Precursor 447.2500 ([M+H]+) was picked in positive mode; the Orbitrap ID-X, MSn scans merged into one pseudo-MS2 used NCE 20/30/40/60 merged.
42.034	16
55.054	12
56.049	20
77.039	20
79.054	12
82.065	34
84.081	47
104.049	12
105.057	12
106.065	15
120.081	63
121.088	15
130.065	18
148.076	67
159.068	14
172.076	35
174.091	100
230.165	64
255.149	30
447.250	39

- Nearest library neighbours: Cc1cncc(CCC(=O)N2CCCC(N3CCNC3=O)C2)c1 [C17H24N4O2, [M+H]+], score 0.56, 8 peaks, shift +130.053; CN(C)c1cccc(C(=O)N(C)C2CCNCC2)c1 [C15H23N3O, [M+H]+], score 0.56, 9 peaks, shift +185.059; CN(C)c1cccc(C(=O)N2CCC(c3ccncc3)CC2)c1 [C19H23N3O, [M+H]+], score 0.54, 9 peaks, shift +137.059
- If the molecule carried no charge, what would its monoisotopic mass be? 446.2430
- Possible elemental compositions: C25H30N6O2 (-0.7 ppm), C15H36F2N8OS2 (+1.3 ppm), C23H43O2PS2 (-3.3 ppm), C13H33F2N10O3P (-3.5 ppm), C20H38F3O5P (+4.1 ppm); 66 CHNOPSFCl formulas within 5 ppm
- Anyone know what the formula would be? C25H30N6O2
- Functional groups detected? amide, aniline nitrogen, benzene ring, piperidine
- SMILES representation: Cc1ccc(-n2cc(C(=O)N3CCC(NC(=O)c4cccc(N(C)C)c4)CC3)nn2)cc1C
